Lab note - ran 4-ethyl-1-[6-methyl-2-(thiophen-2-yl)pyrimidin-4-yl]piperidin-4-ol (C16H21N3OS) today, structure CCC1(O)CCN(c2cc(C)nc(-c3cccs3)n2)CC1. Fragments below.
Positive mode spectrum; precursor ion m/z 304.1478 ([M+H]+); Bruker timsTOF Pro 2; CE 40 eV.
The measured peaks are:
175.033 9 C9H7N2S+
192.060 3 C9H10N3S+
204.060 79 C10H10N3S+
258.107 8 C14H16N3S+
286.139 16 C16H20N3S+
304.148 100 C16H22N3OS+
